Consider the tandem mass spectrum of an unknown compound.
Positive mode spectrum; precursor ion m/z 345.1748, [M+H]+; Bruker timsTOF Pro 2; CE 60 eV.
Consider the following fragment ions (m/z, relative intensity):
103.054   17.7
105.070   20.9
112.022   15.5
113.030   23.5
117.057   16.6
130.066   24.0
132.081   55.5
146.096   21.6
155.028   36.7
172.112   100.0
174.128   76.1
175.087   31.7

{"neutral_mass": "344.1671", "fragments": "175.087 C10H11N2O+, 174.128 C12H16N+, 172.112 C12H14N+, 155.028 C6H7N2OS+, 132.081 C9H10N+", "formula": "C18H24N4OS", "smiles": "Cc1ncc(CNC(=O)NC(C)c2cccc(N3CCCC3)c2)s1"}
